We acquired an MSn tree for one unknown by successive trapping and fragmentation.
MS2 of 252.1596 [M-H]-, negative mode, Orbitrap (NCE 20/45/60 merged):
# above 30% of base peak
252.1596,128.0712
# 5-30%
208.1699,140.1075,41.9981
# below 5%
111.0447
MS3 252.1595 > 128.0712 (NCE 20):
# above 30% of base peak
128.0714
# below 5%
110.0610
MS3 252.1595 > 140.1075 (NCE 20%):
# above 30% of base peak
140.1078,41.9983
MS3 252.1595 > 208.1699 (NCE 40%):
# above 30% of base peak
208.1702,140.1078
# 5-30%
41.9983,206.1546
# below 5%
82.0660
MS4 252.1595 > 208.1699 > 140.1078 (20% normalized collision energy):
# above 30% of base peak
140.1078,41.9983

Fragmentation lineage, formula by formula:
C14H22NO3- -(C8H12O)-> C6H10NO2-
C14H22NO3- -(C6H8O2)-> C8H14NO-
C14H22NO3- -(CO2)-> C13H22NO- -(C5H8)-> C8H14NO-
formula	C14H23NO3
smiles	C1CCCCC(C(=O)NC2CCC(C(=O)O)C2)C1
